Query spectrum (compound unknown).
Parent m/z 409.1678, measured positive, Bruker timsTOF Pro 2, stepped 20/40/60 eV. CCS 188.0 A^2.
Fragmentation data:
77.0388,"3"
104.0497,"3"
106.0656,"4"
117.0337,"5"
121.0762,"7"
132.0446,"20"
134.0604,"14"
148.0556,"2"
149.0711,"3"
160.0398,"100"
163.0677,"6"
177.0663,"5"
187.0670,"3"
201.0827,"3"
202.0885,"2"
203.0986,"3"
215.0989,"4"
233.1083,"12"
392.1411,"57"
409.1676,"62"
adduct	[M+H]+
formula	C22H21FN4O3
smiles	Cc1cc(NC(=O)C2CCOC2c2ccnn2-c2ccc(F)cc2)ccc1C(N)=O
name	(2S,3S)-N-(4-carbamoyl-3-methylphenyl)-2-[1-(4-fluorophenyl)-1H-pyrazol-5-yl]oxolane-3-carboxamide
